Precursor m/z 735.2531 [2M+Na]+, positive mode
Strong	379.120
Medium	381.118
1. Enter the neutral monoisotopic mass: 356.1307
2. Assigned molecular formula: C18H20N4O2S
3. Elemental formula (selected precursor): C36H40N8NaO4S2+
4. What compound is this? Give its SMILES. CCN(Cc1ccc(OC)cc1)C(=O)c1csc(-c2cnn(C)c2)n1
5. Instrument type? Bruker timsTOF Pro 2
6. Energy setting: 60 eV
7. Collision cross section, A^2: 274.8
